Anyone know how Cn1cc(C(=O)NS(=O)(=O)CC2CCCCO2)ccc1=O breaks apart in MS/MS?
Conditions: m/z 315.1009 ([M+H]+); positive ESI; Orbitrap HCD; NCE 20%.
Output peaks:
- Moderate [5–30 %]: 233.0229, 135.0553 [C7H7N2O+]
- Intense [> 30 %]: 136.0393 [C7H6NO2+], 315.1011 [C13H19N2O5S+]
